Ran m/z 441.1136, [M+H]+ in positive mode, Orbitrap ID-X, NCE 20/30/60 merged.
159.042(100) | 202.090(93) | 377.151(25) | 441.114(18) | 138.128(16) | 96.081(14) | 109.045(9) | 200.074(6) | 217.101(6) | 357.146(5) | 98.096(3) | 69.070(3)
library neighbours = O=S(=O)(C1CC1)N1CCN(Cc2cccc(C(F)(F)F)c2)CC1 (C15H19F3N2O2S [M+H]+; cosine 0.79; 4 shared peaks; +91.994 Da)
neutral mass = 440.1051
formula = C17H23F3N2O4S2
fragments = 217.101 C9H17N2O2S+; 202.090 C9H16NO2S+; 200.074 C9H14NO2S+; 159.042 C8H6F3+; 109.045 C7H6F+; 98.096 C6H12N+; 96.081 C6H10N+; 69.070 C5H9+
smiles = O=S(=O)(Cc1ccc(C(F)(F)F)cc1)NCC1CCN(S(=O)(=O)C2CC2)CC1
